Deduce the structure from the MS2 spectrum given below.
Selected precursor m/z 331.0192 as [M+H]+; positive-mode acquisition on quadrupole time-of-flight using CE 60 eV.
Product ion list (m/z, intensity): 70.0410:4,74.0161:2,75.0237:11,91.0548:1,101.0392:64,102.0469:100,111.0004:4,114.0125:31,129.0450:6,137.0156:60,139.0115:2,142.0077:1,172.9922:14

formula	C12H12Cl2N4OS
smiles	CC(NC(=O)CSc1nnc[nH]1)c1ccc(Cl)cc1Cl
name	N-[1-(2,4-dichlorophenyl)ethyl]-2-(4H-1,2,4-triazol-3-ylsulfanyl)acetamide
